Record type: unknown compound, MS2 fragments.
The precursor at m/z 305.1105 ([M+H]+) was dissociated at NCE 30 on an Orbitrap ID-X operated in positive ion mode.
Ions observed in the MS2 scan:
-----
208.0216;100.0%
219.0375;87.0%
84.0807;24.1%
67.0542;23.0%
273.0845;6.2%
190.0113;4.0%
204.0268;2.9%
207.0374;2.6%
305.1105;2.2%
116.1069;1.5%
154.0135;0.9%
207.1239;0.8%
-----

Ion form [M+H]+; neutral M computed as 305.1105 - 1.0073 = 304.1032.
24 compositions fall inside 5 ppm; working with C13H15F3N2O3 (-0.8 ppm; RDBE 6).
The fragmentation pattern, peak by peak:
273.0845 C12H12F3N2O2+, loss of methanol (CH4O)
219.0375 C8H6F3N2O2+, loss of C5H10O
190.0113 C7H3F3NO2+, loss of C6H13NO
84.0807 C5H10N+, loss of C8H6F3NO3; tetrahydropyridinium (piperidine type)
67.0542 C5H7+, loss of C8H9F3N2O3
Candidate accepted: COC1CCN(C(=O)c2cc(C(F)(F)F)c[nH]c2=O)CC1, C13H15F3N2O3.
